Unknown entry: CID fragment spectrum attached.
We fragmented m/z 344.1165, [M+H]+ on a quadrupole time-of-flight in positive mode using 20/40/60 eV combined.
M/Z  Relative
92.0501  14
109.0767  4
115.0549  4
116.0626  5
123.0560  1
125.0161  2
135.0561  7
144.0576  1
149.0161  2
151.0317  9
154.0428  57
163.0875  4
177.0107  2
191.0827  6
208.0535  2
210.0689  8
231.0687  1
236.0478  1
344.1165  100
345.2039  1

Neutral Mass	343.1088
Precursor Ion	C18H19ClN3O2+
Fragments	154.0428 C8H9ClN+, 151.0317 C9H8Cl+, 92.0501 C6H6N+
Diagnostic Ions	125.0161 = chlorobenzyl
Formula	C18H18ClN3O2
Rdbe	11
Groups	amide, lactam, benzene ring, pyridine, aryl chloride
Smiles	CN1C(=O)CC(C(=O)NCc2cccnc2)C1c1cccc(Cl)c1
